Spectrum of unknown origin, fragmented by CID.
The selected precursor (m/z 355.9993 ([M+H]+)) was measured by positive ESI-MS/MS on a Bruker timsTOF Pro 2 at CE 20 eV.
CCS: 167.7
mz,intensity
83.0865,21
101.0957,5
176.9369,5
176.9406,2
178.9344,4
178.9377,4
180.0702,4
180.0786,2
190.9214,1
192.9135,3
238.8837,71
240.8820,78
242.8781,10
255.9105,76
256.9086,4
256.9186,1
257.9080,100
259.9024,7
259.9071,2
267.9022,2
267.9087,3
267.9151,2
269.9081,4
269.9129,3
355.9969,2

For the [M+H]+ case the neutral comes to 355.9993 - 1.0073 = 354.9920 Da.
Allowing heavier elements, C11H18BrNO3S2 fits at +2.5 ppm (RDBE 3).
Here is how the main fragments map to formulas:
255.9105 C5H7BrNO2S2+, loss of C6H12O
238.8837 C5H4BrO2S2+, loss of C6H15NO
180.0702 C6H14NO3S+, loss of C5H5BrS
176.9369 C5H6BrS+, loss of C6H13NO3S
101.0957 C6H13O+, loss of C5H6BrNO2S2
83.0865 C6H11+, loss of C5H8BrNO3S2
Product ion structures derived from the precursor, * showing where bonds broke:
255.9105 *NS(=O)(=O)c1cc(C)c(Br)s1
238.8837 *S(=O)(=O)c1cc(C)c(Br)s1
180.0702 *S(=O)(=O)NC(CO)C(C)(C)C
176.9369 *c1cc(C)c(Br)s1
It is 5-bromo-N-[(2S)-1-hydroxy-3,3-dimethylbutan-2-yl]-4-methylthiophene-2-sulfonamide, C11H18BrNO3S2; SMILES string Cc1cc(S(=O)(=O)NC(CO)C(C)(C)C)sc1Br.
